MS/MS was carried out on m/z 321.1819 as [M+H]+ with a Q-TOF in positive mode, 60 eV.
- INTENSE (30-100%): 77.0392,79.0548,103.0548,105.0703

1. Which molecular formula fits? C17H24N2O4
2. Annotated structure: CNC(=O)C1CCC(C(=O)O)N(Cc2cccc(COC)c2)C1
